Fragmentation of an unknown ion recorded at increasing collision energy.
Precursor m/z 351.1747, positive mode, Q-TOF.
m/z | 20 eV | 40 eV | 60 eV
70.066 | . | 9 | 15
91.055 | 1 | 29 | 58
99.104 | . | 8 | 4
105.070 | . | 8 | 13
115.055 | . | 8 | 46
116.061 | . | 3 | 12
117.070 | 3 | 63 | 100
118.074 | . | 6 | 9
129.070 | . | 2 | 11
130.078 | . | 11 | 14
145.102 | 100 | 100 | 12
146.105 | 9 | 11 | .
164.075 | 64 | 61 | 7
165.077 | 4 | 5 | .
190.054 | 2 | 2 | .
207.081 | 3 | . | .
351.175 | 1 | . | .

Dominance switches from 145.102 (C11H13+) to 117.070 (C9H9+) across the collision energy range.
ADDUCT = [M+H]+
FORMULA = C18H26N2O3S
NAME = N-[1-(3-cyclopropylphenyl)ethyl]-2,6-dimethyl-1,1-dioxo-1lambda6-thiomorpholine-4-carboxamide
SMILES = CC(NC(=O)N1CC(C)S(=O)(=O)C(C)C1)c1cccc(C2CC2)c1
